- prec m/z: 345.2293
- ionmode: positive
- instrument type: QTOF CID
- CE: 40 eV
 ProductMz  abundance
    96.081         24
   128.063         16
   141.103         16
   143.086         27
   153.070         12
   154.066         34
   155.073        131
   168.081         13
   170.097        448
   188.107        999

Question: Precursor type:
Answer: [M+H]+
Question: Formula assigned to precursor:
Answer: C19H29N4O2+
Question: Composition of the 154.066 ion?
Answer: C11H8N+
Question: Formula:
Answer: C19H28N4O2
Question: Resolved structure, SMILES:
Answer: Cc1ccc(N2CCCC2)c(C(=O)NC2CCCN(CC(N)=O)C2)c1
Question: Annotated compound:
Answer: N-[1-(carbamoylmethyl)piperidin-3-yl]-5-methyl-2-(pyrrolidin-1-yl)benzamide
